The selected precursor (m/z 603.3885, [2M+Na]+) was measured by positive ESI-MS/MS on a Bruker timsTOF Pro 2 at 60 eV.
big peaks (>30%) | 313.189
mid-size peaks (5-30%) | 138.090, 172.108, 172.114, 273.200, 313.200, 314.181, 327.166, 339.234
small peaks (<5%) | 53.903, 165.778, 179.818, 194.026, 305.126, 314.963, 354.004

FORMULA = C17H26N2O2
FRAGMENTS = 313.189 C17H26N2NaO2+; 138.090 C6H13NNaO+
GROUPS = alcohol, urea, benzene ring
SMILES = N(CC1CCC(O)C1)C(=O)NCC(C)c1cccc(C)c1
NAME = 3-[(3-hydroxycyclopentyl)methyl]-1-[2-(3-methylphenyl)propyl]urea
